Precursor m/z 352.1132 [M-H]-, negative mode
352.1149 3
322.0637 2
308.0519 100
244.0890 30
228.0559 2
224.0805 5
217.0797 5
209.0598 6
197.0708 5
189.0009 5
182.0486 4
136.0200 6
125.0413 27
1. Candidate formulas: C16H20FN3O3S (-1.3 ppm), C8H22ClF2N7O2S (-2.1 ppm), C24H16FNO (-3.2 ppm); 82 CHNOPSFCl formulas within 10 ppm
2. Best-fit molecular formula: C16H20FN3O3S
3. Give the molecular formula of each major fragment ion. 308.0519 C13H11FN3O3S-, 125.0413 C7H6FO-
4. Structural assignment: CCN(CC)c1ccc(NS(=O)(=O)c2ccc(OC)cc2F)cn1
5. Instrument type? Bruker timsTOF Pro 2
6. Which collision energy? 40 eV
7. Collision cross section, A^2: 185.9
